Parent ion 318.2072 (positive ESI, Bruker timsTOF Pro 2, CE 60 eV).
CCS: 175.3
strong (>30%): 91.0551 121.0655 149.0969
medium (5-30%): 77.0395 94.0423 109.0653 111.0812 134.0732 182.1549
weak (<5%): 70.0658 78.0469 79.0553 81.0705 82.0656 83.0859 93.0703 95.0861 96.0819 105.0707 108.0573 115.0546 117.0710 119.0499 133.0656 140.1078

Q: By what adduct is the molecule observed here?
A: [M+H]+
Q: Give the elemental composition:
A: C19H27NO3
Q: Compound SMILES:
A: COc1ccc(C(C)(C)C(=O)N2CCC3(CCCOC3)C2)cc1
